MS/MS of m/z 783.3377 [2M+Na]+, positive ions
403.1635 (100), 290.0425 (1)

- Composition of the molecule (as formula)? C22H24N2O4
- Precursor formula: C44H48N4NaO8+
- Propose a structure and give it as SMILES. CN(C(=O)c1ccccc1NC(=O)c1cccc2c1OCO2)C1CCCCC1
- Which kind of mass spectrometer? Bruker timsTOF Pro 2
- Energy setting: 60 eV
- Collision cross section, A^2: 281.7
